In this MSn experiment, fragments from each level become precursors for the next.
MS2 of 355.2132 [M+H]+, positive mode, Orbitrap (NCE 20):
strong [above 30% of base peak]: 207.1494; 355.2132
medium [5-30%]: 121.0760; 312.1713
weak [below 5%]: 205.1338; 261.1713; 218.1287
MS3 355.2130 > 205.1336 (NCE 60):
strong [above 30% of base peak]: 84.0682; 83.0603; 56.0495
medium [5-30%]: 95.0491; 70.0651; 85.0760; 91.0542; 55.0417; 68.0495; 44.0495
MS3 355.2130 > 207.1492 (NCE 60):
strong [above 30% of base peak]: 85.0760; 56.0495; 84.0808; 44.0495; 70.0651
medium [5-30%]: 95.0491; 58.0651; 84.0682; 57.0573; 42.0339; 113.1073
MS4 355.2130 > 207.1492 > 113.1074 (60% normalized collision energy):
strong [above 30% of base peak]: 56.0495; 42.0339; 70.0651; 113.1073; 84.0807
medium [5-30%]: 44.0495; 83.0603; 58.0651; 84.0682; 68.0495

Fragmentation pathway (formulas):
C20H27N4O2+ -(C8H10N2O)-> C12H17N2O+
C20H27N4O2+ -(C8H8N2O)-> C12H19N2O+ -(C6H6O)-> C6H13N2+
formula: C20H26N4O2
smiles: O=C(C1CCc2[nH]ncc2C1)N1CCN(CCOc2ccccc2)CC1
